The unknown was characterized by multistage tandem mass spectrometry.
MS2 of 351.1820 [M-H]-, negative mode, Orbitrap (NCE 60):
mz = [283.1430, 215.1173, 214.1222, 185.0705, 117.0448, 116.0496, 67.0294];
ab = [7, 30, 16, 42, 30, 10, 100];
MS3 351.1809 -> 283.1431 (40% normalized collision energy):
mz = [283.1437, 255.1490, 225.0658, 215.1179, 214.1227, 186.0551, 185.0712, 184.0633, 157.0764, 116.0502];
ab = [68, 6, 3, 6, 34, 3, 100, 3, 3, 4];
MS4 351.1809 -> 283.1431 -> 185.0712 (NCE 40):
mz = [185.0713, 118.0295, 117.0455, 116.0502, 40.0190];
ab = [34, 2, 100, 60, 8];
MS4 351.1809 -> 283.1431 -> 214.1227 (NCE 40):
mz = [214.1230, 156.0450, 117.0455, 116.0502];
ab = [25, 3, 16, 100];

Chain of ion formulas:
C20H23N4O2- -(C3H4N2)-> C17H19N2O2- -(C6H10O)-> C11H9N2O-
1. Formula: C20H24N4O2
2. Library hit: 3,3-DIMETHYL-N-(4-{5-METHYL-4-[(1H-PYRAZOL-1-YL)METHYL]-1,3-OXAZOL-2-YL}PHENYL)BUTANAMIDE
3. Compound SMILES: Cc1oc(-c2ccc(NC(=O)CC(C)(C)C)cc2)nc1Cn1cccn1
